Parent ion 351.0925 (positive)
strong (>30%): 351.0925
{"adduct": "[M+H]+", "neutral_mass": "350.0856", "formula": "C17H19ClN2O2S", "instrument": "Orbitrap ID-X", "collision_energy": "20% (normalized)"}
